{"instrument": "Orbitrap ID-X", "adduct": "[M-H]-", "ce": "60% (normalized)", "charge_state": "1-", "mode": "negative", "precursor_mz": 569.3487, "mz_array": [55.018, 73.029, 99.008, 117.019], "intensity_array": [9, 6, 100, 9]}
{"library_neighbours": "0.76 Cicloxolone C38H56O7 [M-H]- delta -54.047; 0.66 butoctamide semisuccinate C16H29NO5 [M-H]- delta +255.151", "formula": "C34H50O7", "precursor_ion": "C34H49O7-", "class": "Lipids and lipid-like molecules > Prenol lipids > Triterpenoids", "smiles": "C12(C)CCC(OC(=O)CCC(=O)O)C(C)(C)C1CCC1(C)C2C(=O)C=C2C3CC(C)(C(=O)O)CCC3(C)CCC21C", "name": "carbenoxolone"}
